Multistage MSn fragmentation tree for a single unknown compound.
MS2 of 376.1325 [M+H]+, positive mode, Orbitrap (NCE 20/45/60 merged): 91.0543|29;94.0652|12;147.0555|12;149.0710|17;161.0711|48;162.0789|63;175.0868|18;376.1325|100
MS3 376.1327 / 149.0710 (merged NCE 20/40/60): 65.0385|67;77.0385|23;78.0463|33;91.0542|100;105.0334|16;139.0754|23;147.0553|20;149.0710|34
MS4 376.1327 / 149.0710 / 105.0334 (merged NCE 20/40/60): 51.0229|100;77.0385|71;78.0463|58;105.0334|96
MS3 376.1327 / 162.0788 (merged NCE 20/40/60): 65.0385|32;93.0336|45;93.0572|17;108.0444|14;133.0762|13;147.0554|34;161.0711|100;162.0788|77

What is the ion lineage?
C18H22N3O4S+, minus C10H13NO3S gives C8H9N2O+, minus CH4N2 gives C7H5O+
C18H22N3O4S+, minus C9H12NO3S gives C9H10N2O+
Formula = C18H21N3O4S
Smiles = COc1ccc(S(=O)(=O)NCCc2nc(-c3ccco3)cn2C)c(C)c1
